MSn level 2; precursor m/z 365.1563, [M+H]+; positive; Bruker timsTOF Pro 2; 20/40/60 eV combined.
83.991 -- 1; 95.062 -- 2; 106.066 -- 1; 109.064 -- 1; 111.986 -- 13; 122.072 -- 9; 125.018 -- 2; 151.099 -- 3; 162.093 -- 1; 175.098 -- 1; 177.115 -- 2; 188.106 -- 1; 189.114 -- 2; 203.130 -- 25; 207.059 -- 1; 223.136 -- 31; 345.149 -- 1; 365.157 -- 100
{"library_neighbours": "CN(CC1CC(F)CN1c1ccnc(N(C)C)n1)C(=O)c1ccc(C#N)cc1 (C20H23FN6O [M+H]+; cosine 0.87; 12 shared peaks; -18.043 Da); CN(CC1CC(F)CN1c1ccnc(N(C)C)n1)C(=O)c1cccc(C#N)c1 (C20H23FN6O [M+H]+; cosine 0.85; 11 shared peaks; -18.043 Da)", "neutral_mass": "364.1482", "formula": "C16H21FN6OS", "precursor_ion": "C16H22FN6OS+", "rdbe": "9", "groups": "amide, pyrrolidine, thiazole, pyrimidine", "smiles": "CN(CC1CC(F)CN1c1ccnc(N(C)C)n1)C(=O)c1cscn1"}
